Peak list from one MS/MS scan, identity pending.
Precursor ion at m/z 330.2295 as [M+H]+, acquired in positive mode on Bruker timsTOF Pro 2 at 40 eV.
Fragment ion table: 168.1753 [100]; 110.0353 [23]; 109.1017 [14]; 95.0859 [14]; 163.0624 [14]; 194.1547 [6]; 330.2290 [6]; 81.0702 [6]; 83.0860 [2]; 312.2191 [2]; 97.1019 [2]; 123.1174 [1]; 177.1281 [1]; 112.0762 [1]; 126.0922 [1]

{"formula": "C18H27N5O", "smiles": "N#CCCn1ccc(NC(=O)N2CCCC3(CCCCC3)CC2)n1"}
